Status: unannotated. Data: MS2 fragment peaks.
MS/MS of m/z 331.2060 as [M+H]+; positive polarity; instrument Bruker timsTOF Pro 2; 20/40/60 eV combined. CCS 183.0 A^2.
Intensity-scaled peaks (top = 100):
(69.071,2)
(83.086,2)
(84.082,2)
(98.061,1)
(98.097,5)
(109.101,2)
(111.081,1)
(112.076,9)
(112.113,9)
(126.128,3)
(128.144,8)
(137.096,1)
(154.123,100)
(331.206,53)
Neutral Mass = 330.1977
Precursor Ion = C16H31N2O3S+
Fragments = 154.123 C9H16NO+, 112.113 C7H14N+, 112.076 C6H10NO+
Formula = C16H30N2O3S
Rdbe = 3
Groups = urea; piperidine
Smiles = CC(C)C1CCN(C(=O)NCCS(=O)(=O)CC2CCC2)CC1
